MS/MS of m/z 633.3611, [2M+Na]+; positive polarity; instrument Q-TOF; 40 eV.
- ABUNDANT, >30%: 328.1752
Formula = C15H23N5O2
